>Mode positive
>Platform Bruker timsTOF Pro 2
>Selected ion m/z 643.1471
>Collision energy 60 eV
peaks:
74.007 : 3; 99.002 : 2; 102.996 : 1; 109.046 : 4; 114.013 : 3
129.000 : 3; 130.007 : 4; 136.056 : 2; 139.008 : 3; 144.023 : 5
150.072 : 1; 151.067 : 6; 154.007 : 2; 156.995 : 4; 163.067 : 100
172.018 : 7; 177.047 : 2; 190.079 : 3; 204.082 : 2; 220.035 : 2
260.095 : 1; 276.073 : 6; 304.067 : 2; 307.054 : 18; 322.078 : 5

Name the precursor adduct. [2M+H]+. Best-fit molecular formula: C13H12FN5O2S. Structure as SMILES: Cc1ccc(-c2noc(Cn3cnnc3S(C)=O)n2)cc1F.
